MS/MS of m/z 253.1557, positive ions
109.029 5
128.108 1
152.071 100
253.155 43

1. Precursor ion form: [M+H]+
2. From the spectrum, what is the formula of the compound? C13H20N2O3
3. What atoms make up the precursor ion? C13H21N2O3+
4. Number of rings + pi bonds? 5
5. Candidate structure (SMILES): Cc1ccoc1C(=O)NCCN1CCOCC1C
6. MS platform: Bruker timsTOF Pro 2
7. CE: 20 eV
8. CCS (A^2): 155.4
